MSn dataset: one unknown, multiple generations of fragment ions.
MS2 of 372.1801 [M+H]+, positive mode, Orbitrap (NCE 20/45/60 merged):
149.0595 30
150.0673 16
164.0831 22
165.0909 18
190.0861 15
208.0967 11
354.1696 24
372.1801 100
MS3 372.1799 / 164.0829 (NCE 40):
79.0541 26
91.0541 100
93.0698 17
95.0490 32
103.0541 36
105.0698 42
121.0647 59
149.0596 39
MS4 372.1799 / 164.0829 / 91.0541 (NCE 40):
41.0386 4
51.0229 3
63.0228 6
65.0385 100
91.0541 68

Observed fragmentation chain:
C21H26NO5+, minus C11H14NO3 gives C10H12O2+, minus C3H5O2 gives C7H7+
Q: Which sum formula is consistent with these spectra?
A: C21H25NO5
Q: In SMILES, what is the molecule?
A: C1C[N+]2([O-])Cc3c(ccc(OC)c3OC)CC2c2cc(OC)c(OC)cc21
Q: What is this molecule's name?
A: Corynoxidine
